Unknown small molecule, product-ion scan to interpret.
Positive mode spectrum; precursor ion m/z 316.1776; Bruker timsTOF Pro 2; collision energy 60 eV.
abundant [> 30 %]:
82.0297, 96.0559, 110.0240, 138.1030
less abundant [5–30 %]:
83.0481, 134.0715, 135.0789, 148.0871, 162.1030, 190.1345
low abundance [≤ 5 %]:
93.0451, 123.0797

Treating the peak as [M+H]+ leaves a neutral of 316.1776 - 1.0073 = 315.1703 Da.
Q: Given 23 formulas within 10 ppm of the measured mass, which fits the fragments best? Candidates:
C13H22FN5O3 -1.1 ppm, 100%
C16H21N5O2 +2.5 ppm, 100%
C14H26N3O3P -2.7 ppm, 100%
C13H25N5O2S -8.2 ppm, 100%
Parsimony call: C16H21N5O2 (+2.5 ppm, RDBE 9) beats C13H22FN5O3, which covers the fragments equally but needs more heteroatom kinds.
Peak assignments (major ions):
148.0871 C8H10N3+, loss of C8H12N2O2
138.1030 C7H12N3+, loss of C9H10N2O2
134.0715 C7H8N3+, loss of C9H14N2O2
110.0240 C5H4NO2+, loss of C11H18N4
96.0559 C4H6N3+, loss of C12H16N2O2
83.0481 C5H7O+, loss of C11H15N5O
82.0297 C4H4NO+, loss of C12H18N4O
Here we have 3-methyl-5-(2-{5H,6H,7H,8H,9H-[1,2,4]triazolo[4,3-a]azepin-3-yl}pyrrolidine-1-carbonyl)-1,2-oxazole, C16H21N5O2, whose SMILES is Cc1cc(C(=O)N2CCCC2c2nnc3n2CCCCC3)on1.
Isomers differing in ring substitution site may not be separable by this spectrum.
